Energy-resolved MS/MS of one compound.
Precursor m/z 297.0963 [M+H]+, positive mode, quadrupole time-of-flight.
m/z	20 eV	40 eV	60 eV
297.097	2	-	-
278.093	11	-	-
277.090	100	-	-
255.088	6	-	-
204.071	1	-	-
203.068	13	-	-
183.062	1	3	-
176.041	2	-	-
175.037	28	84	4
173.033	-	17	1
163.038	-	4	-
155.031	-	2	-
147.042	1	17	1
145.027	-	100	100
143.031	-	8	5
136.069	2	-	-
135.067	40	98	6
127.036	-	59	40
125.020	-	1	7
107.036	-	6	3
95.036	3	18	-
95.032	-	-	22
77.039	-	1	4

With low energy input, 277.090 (C13H11F2N4O+) is the prominent product ion; with high energy input, 145.027 (C7H4F3+) is.
{"fragments": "277.090 C13H11F2N4O+; 203.068 C10H10F3O+; 175.037 C8H6F3O+; 147.042 C7H6F3+; 145.027 C7H4F3+; 127.036 C7H5F2+; 95.036 C3H3N4+", "formula": "C13H11F3N4O", "smiles": "N#Cc1ncn(CCCOc2cccc(C(F)(F)F)c2)n1"}
